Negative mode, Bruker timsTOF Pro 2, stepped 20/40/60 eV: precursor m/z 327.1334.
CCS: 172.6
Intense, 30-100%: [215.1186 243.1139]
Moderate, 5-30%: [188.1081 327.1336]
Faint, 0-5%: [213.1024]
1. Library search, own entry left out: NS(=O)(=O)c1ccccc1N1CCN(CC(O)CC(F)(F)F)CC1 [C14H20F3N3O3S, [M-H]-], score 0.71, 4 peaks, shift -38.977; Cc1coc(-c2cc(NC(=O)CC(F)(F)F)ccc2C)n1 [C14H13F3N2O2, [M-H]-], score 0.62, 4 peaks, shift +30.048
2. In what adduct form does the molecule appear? [M-H]-
3. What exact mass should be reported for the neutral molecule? 328.1399
4. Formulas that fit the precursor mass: C16H19F3N2O2 (+2.5 ppm), C11H20ClF3N6 (+5.1 ppm), C18H26ClFS (-6.4 ppm), C12H26Cl2N4O2 (-7.9 ppm), C15H25N2O2PS (+9.9 ppm); 51 CHNOPSFCl formulas within 10 ppm
5. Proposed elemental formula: C16H19F3N2O2
6. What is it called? 3,3,3-trifluoro-N-{[3-(piperidine-1-carbonyl)phenyl]methyl}propanamide
7. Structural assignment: O=C(CC(F)(F)F)NCc1cccc(C(=O)N2CCCCC2)c1
